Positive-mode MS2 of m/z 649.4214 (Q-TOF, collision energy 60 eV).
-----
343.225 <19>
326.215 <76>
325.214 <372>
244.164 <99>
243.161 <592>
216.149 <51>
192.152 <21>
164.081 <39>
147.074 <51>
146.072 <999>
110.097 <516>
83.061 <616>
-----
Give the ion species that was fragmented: [2M+H]+
Proposed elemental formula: C18H24N6
SMILES: CN(CC1CCCN(C)C1c1cncn1C)c1ccnc(C#N)c1
